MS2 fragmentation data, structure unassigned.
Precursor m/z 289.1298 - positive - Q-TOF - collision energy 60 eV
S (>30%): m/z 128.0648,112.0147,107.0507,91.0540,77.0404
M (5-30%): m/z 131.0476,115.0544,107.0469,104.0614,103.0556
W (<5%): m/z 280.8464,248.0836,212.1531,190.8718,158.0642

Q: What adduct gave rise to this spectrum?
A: [M+H]+
Q: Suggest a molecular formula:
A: C14H16N4O3
Q: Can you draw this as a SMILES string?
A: C=CCOc1ccc(CN(C)C(=O)c2nc(=O)[nH][nH]2)cc1
